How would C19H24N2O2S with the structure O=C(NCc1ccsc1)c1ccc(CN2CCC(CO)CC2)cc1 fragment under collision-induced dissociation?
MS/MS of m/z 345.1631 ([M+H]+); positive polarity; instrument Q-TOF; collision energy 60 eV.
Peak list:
MAJOR: 91.054; 90.047; 85.011 | MODERATE: 118.042; 112.022; 97.011; 173.042; 89.039
CCS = 196.3
